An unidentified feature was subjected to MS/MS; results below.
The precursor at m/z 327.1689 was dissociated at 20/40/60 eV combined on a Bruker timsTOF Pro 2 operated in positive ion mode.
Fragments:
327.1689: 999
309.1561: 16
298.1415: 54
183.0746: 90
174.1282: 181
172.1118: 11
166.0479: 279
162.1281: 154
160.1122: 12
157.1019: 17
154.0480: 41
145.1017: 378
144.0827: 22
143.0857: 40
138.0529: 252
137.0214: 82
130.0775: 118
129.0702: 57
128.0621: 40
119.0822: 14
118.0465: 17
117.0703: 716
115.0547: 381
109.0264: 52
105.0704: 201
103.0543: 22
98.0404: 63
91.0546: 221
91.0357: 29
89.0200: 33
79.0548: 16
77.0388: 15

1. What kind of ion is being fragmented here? [M+H]+
2. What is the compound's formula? C17H21F3N2O
3. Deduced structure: Cc1ccccc1C1(CNC(=O)C2CNCC2C(F)(F)F)CC1
